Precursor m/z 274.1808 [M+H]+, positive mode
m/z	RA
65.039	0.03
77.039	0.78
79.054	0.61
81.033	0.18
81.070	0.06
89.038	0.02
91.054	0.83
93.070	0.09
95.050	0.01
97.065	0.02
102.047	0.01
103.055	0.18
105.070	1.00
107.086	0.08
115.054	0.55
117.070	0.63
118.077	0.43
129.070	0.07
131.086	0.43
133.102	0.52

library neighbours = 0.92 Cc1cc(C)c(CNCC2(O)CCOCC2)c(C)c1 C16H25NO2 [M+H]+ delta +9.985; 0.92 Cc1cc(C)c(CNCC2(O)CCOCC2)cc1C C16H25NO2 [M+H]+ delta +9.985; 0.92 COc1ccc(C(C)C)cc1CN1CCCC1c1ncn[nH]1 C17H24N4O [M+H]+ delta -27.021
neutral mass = 273.1729
candidate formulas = C10H23N7S (-0.2 ppm), C17H23NO2 (+2.4 ppm), C12H24ClN5 (+5.5 ppm); 8 CHNOPSFCl formulas within 10 ppm
formula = C17H23NO2
fragments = 133.102 C10H13+, 131.086 C10H11+, 117.070 C9H9+, 115.054 C9H7+, 105.070 C8H9+, 91.054 C7H7+, 79.054 C6H7+, 77.039 C6H5+
smiles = Cc1cc(C)cc(CCNC(=O)C2CC3CCC2O3)c1
instrument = Bruker timsTOF Pro 2
collision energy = 60 eV
ccs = 166.6
